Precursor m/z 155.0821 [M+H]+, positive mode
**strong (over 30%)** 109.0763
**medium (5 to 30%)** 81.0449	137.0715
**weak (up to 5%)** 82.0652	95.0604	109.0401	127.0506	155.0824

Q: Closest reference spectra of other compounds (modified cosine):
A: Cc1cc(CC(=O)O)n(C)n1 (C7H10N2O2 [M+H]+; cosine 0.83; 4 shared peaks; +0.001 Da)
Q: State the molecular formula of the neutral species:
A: C7H10N2O2
Q: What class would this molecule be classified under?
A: Organoheterocyclic compounds > Azoles
Q: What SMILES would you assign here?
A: [nH]1cncc1CC(C)C(=O)O
Q: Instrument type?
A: Orbitrap ID-X
Q: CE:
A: NCE 30%
